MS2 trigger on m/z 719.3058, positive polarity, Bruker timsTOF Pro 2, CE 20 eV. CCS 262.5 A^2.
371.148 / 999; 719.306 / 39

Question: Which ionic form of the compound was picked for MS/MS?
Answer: [2M+Na]+
Question: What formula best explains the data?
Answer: C20H20N4O2
Question: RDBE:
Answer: 13
